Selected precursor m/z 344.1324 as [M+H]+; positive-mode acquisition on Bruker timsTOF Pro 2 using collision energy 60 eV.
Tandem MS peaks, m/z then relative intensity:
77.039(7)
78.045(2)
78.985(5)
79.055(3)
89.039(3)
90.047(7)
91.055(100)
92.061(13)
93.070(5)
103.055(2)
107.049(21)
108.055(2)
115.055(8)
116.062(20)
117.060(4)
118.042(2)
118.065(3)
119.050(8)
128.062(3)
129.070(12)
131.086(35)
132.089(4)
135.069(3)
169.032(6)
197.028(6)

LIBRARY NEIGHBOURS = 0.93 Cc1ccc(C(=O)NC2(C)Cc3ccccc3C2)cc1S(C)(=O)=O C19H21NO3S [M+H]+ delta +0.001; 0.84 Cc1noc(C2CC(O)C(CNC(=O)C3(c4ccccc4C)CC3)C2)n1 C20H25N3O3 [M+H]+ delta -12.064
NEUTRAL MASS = 343.1242
CANDIDATE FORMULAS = C19H21NO3S (+2.6 ppm), C9H19F6N5S (-4.1 ppm), C16H17N5O4 (-8.5 ppm); 61 CHNOPSFCl formulas within 10 ppm
FORMULA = C19H21NO3S
FRAGMENTS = 131.086 C10H11+; 116.062 C9H8+; 91.055 C7H7+
SMILES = Cc1ccc(S(C)(=O)=O)cc1C(=O)NC1(C)Cc2ccccc2C1
NAME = 5-methanesulfonyl-2-methyl-N-(2-methyl-2,3-dihydro-1H-inden-2-yl)benzamide
